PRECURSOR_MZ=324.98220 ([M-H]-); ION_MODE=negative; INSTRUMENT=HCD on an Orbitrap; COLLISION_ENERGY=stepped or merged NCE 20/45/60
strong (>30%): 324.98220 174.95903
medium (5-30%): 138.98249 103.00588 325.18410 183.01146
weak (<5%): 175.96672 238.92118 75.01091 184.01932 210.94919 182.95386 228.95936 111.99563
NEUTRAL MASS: 325.9895
FORMULA: C10H12Cl2N2O4S
RDBE: 5
SMILES: O=S(=O)(Nc1cc(O)c(Cl)cc1Cl)N1CCOCC1
